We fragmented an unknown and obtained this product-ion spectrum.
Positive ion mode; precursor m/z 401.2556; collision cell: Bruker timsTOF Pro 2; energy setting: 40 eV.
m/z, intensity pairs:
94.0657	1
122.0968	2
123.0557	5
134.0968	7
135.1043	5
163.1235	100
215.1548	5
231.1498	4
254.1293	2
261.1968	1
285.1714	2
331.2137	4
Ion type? [M+H]+. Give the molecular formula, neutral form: C22H32N4O3. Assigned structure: CCOC1(c2nc(C3CCCO3)no2)CCN(Cc2cccc(C(C)C)n2)CC1.
